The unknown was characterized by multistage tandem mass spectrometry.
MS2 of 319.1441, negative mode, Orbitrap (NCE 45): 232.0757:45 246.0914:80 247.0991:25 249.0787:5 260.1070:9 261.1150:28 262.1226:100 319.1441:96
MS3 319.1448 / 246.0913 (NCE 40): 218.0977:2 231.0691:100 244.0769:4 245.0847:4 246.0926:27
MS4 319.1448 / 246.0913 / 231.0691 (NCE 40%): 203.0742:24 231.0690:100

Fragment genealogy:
C20H19N2O2-, minus C3H7NO gives C17H12NO-, minus CH3 gives C16H9NO-
1. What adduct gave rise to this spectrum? [M-H]-
2. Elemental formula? C20H20N2O2
3. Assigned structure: COc1cccc(-c2[nH]c3ccccc3c2C2CCC(=O)N2C)c1
